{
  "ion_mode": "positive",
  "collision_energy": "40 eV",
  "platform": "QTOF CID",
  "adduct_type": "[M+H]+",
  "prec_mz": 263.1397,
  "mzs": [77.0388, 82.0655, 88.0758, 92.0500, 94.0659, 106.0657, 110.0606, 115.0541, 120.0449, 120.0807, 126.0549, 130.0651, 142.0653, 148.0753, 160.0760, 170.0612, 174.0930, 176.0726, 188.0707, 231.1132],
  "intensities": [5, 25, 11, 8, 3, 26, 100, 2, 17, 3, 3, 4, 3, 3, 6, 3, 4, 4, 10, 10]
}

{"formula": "C14H18N2O3", "diagnostic_ions": "77.0388 = phenyl", "rdbe": "7", "smiles": "COCCN1CC(C(=O)Nc2ccccc2)CC1=O"}
